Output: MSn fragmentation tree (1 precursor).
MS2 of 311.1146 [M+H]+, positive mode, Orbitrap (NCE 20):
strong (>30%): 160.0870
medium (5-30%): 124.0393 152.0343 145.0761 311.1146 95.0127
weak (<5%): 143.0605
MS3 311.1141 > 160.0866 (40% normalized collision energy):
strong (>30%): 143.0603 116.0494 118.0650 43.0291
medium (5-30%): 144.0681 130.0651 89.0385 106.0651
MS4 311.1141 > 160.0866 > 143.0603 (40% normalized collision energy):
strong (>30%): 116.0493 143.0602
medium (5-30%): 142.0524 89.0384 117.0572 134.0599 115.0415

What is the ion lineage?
C16H15N4O3+ -(C7H5NO3)-> C9H10N3+ -(H3N)-> C9H7N2+
{"formula": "C16H14N4O3", "smiles": "C(=O)(NCC(=O)NN=Cc1c[nH]c2ccccc12)c1ccco1"}
